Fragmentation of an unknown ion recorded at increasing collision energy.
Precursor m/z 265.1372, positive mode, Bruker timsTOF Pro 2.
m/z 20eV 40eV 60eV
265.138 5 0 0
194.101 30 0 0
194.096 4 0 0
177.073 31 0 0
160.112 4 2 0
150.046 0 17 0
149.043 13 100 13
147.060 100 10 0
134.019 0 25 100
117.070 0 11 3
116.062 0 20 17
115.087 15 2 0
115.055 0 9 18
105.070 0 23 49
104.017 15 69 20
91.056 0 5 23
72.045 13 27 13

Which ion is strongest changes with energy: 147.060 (C5H11N2OS+) at the low end, 134.019 (C8H6S+) at the high end.
{"adduct": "[M+H]+", "fragments": "194.101 C11H16NS+, 177.073 C11H13S+, 149.043 C9H9S+, 147.060 C5H11N2OS+, 134.019 C8H6S+, 117.070 C9H9+, 116.062 C9H8+, 115.087 C5H11N2O+", "formula": "C14H20N2OS", "smiles": "CC(N)C(=O)N1CCSC(C)C1c1ccccc1"}
